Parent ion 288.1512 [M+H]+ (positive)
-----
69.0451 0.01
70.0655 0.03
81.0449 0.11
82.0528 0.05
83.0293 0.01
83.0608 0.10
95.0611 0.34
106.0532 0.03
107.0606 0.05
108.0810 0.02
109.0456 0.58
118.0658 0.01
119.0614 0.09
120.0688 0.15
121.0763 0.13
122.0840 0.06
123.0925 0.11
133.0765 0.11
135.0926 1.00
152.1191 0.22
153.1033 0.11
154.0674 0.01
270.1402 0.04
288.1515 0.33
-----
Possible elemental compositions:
C18H22ClN (-0.5 ppm), C16H18FN3O (+1.9 ppm), C19H17N3 (+5.8 ppm), C13H22FN3OS (-9.9 ppm); 17 CHNOPSFCl formulas within 10 ppm
Molecular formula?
C16H18FN3O
Peak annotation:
133.0765 C8H9N2+; 121.0763 C7H9N2+; 109.0456 C7H6F+; 83.0608 C4H7N2+; 81.0449 C4H5N2+
Diagnostic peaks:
109.0456 = fluorobenzyl
Canonical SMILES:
O=C(Cc1ccccc1F)NCC1CCc2nccn2C1
MS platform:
Bruker timsTOF Pro 2
Energy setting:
40 eV
CCS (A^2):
162.8
